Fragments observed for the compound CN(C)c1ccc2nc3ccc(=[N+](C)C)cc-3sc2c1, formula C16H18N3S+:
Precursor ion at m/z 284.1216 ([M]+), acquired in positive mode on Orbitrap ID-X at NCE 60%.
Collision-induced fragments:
268.090 (100)
240.071 (18)
241.079 (13)
284.122 (13)
269.098 (7)
254.074 (4)
239.064 (3)
225.048 (2)
